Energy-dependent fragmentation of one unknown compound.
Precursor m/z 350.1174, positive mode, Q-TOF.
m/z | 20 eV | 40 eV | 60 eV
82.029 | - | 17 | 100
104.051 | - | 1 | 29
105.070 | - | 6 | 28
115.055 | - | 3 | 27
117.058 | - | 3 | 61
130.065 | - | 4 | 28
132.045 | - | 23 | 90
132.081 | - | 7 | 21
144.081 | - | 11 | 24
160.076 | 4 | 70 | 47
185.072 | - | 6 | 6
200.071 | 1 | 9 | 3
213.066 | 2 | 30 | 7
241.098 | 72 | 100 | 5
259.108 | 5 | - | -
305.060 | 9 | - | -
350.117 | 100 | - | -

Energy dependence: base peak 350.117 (C16H20N3O4S+) at low CE -> 82.029 (C4H4NO+) at high CE.
1. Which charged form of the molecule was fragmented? [M+H]+
2. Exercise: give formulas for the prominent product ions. 241.098 C14H13N2O2+; 213.066 C12H9N2O2+; 160.076 C10H10NO+; 144.081 C10H10N+; 132.081 C9H10N+; 130.065 C9H8N+; 115.055 C9H7+; 105.070 C8H9+
3. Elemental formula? C16H19N3O4S
4. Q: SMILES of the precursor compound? Cc1cc(C(=O)N2CCCc3ccc(S(=O)(=O)N(C)C)cc32)on1
